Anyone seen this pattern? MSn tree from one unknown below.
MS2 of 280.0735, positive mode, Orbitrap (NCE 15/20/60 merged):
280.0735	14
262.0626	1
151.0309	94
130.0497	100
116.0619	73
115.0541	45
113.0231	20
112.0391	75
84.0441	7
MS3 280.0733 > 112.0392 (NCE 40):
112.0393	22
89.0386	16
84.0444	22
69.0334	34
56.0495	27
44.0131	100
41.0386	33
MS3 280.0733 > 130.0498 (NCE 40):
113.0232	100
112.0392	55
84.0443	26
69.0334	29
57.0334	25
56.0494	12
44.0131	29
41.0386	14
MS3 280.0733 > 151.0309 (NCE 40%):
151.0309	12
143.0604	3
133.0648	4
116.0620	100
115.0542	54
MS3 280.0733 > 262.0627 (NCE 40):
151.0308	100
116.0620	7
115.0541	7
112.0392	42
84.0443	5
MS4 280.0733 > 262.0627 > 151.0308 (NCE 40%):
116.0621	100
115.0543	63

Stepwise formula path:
C14H15ClNO3+ -(C9H9ClO)-> C5H6NO2+
C14H15ClNO3+ -(C9H7Cl)-> C5H8NO3+
C14H15ClNO3+ -(C5H7NO3)-> C9H8Cl+
C14H15ClNO3+ -(H2O)-> C14H13ClNO2+ -(C5H5NO2)-> C9H8Cl+
1. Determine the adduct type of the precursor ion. [M+H]+
2. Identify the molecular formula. C14H14ClNO3
3. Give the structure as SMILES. C(=O)(O)C1CC1C(=O)NC1CCc2c(Cl)cccc21
